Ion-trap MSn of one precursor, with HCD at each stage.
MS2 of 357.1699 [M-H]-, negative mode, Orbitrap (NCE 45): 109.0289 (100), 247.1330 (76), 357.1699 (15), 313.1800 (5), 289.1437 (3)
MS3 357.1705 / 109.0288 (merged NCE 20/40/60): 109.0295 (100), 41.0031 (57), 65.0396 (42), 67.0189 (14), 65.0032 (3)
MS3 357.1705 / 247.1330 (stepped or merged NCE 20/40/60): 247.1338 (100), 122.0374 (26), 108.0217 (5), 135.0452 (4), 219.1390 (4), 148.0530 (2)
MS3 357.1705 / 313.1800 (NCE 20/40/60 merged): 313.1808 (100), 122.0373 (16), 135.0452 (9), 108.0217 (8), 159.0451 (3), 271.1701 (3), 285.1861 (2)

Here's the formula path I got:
C21H25O5-, minus C15H20O3 gives C6H5O2-
C21H25O5-, minus C6H6O2 gives C15H19O3-
C21H25O5-, minus CO2 gives C20H25O3-
Formula: C21H26O5
Smiles: O=C(CCCCCCCCc1ccc(O)c(O)c1)c1c(O)cccc1O
Name: Malabaricone C
